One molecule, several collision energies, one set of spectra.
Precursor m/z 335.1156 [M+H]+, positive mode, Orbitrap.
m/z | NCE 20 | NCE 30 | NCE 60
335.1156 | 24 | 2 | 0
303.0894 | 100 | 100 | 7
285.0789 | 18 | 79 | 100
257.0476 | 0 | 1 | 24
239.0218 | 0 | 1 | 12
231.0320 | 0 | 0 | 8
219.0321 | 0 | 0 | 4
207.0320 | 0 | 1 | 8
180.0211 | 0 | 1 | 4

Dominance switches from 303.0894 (C16H16ClN2O2+) to 285.0789 (C16H14ClN2O+) across the collision energy range.
Fragments	303.0894 C16H16ClN2O2+; 285.0789 C16H14ClN2O+; 257.0476 C14H10ClN2O+; 239.0218 C10H8ClN2O3+
Formula	C17H19ClN2O3
Class	Quinolines and derivatives / Quinolones and derivatives
Smiles	COC(=O)c1c(NC2CCCCC2)c2cccc(Cl)c2[nH]c1=O
Name	METHYL 8-CHLORO-4-(CYCLOHEXYLAMINO)-2-OXO-1,2-DIHYDROQUINOLINE-3-CARBOXYLATE
